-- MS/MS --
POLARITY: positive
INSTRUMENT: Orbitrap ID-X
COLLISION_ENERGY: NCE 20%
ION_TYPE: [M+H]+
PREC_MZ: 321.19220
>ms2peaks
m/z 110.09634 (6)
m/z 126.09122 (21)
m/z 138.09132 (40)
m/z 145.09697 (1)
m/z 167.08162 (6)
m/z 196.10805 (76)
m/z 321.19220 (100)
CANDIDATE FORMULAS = C16H24N4O3 (+0.3 ppm), C16H32O2S2 (+1.7 ppm), C11H25ClN8O (+2.9 ppm), C10H25N8O2P (+3.5 ppm), C14H29N2O4P (-4.9 ppm); 10 CHNOPSFCl formulas within 5 ppm
FORMULA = C16H24N4O3
PRECURSOR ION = C16H25N4O3+
SMILES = C1(=O)N(CC)C(=O)C2CN(Cc3nc(C(C)(C)C)co3)CCN12
